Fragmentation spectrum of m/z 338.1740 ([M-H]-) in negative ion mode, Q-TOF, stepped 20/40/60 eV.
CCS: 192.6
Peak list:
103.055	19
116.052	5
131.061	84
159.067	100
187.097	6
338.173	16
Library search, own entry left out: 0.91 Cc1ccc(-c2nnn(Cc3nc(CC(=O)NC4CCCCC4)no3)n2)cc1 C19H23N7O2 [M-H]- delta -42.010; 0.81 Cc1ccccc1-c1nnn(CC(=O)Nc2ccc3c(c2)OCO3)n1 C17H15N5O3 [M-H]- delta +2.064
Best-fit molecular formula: C17H21N7O
Which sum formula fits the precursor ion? C17H20N7O-
Which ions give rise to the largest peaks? 187.097 C10H11N4-; 159.067 C8H7N4-
DBE: 11
Give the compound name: 2-[5-(4-methylphenyl)-2H-1,2,3,4-tetrazol-2-yl]-N-(1,3,5-trimethyl-1H-pyrazol-4-yl)propanamide
Best-matching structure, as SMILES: Cc1ccc(-c2nnn(C(C)C(=O)Nc3c(C)nn(C)c3C)n2)cc1
